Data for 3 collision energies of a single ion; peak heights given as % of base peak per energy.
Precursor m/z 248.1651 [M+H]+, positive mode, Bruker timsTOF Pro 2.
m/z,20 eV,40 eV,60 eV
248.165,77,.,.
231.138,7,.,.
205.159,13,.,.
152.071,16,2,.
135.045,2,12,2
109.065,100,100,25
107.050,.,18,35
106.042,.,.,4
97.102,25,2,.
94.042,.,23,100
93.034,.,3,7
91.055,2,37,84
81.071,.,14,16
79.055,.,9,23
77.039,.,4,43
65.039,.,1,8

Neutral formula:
C15H21NO2
Deduced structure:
c1(OCCC2CCCC2)cc(C(N)=O)ccc1C
